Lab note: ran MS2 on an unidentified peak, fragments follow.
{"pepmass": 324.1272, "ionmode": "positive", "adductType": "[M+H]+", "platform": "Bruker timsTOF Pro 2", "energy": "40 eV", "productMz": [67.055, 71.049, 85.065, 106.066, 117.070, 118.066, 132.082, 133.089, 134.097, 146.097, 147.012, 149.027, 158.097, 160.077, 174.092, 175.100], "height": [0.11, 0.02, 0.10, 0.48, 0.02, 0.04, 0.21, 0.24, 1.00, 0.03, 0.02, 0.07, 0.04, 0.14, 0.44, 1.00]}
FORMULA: C16H21NO4S
NAME: 2-[(oxolan-2-yl)methanesulfonyl]-1-(1,2,3,4-tetrahydroquinolin-1-yl)ethan-1-one
SMILES: C1Cc2ccccc2N(C(=O)CS(=O)(=O)CC2CCCO2)C1
